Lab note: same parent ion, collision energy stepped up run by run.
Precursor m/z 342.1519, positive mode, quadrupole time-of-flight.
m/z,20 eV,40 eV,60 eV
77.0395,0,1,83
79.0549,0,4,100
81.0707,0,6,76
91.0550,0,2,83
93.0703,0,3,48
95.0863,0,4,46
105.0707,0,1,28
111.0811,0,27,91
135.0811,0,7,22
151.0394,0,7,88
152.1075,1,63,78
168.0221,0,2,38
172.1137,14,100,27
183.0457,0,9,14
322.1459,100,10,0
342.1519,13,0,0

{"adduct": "[M+H]+", "fragments": "322.1459 C17H21FNO4+, 183.0457 C9H8FO3+, 152.1075 C9H14NO+, 151.0394 C8H7O3+, 111.0811 C7H11O+, 95.0863 C7H11+, 93.0703 C7H9+, 81.0707 C6H9+", "formula": "C17H21F2NO4", "smiles": "COc1cccc(C(=O)N2CCC3(CCCOC3)C2)c1OC(F)F"}
